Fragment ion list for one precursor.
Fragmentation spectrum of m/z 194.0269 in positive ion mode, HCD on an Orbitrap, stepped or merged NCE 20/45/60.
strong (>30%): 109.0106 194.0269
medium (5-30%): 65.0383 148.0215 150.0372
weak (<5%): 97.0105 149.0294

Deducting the [M+H]+ adduct from the precursor gives 194.0269 - 1.0073 = 193.0196 Da.
There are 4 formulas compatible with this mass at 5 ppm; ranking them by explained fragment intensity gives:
C9H7NO2S -0.7 ppm, 100%
C6H5F2NO4 +5.0 ppm, 15%
C7HF2N5 -2.0 ppm, 0%
m/z 150.0372 is explained by C9H7NO2S as C8H8NS+; no subformula of C6H5F2NO4 matches it.
Scoring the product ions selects C9H7NO2S (mass error -0.7 ppm, RDBE 7).
Explaining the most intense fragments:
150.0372 C8H8NS+, loss of carbon dioxide (CO2)
148.0215 C8H6NS+, loss of formic acid (or H2O + CO) (CH2O2)
Assign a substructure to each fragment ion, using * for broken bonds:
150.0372 *c1ccc2nc(C)sc2c1
148.0215 *c1ccc2nc(C)sc2c1
Record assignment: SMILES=Cc1nc2ccc(C(=O)O)cc2s1; formula=C9H7NO2S
